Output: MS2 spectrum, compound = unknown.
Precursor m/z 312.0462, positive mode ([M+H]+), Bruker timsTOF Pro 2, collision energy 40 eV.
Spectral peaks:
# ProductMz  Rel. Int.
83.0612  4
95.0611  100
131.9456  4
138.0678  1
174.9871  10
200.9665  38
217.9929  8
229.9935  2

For [M+H]+ the neutral molecule weighs 312.0462 - 1.0073 = 311.0389.
Elemental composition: C11H14BrN5O, +2.4 ppm, RDBE 7.
Consistent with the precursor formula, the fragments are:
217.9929 C6H9BrN3O+, loss of C5H6N2
200.9665 C6H6BrN2O+, loss of C5H9N3
174.9871 C5H8BrN2+, loss of C6H7N3O
95.0611 C5H7N2+, loss of C6H8BrN3O
83.0612 C4H7N2+, loss of C7H8BrN3O
Fragment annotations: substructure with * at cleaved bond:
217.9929 *NC(=O)c1c(Br)c(C)nn1C
200.9665 *C(=O)c1c(Br)c(C)nn1C
174.9871 *c1c(Br)c(C)nn1C
95.0611 *Cc1cnn(C)c1
Candidate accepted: Cc1nn(C)c(C(=O)NCc2cnn(C)c2)c1Br, C11H14BrN5O.
